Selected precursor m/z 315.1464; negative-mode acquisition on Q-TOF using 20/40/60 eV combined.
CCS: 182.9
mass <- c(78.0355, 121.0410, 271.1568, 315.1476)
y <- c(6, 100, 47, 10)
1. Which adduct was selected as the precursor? [M-H]-
2. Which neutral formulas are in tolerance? C16H20N4O3 (+0.4 ppm), C9H26ClN6O2P (-2.1 ppm), C11H23F3N4OS (-2.5 ppm), C9H17FN10O2 (+5.3 ppm); 37 CHNOPSFCl formulas within 10 ppm
3. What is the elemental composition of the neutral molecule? C16H20N4O3
4. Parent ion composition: C16H19N4O3-
5. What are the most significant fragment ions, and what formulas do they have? 271.1568 C15H19N4O-; 121.0410 C6H5N2O-; 78.0355 C5H4N-
6. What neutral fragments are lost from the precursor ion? CO2 (carbon dioxide) to 271.1568
7. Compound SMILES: CCC(NC(=O)c1cccc(C(=O)O)n1)c1c(C)nn(C)c1C
